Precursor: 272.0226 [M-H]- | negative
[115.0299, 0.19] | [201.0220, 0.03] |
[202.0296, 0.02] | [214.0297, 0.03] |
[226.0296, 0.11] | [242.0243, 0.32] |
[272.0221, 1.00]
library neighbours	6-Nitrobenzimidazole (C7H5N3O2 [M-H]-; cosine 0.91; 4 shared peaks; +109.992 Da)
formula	C13H8ClN3O2
fragments	242.0243 C13H7ClN2O-, 226.0296 C13H7ClN2-, 115.0299 C7H3N2-
smiles	O=[N+]([O-])c1ccc2nc(-c3ccc(Cl)cc3)[nH]c2c1
instrument	Orbitrap ID-X, MSn scans merged into one pseudo-MS2
collision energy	stepped or merged NCE 20/40/45/60
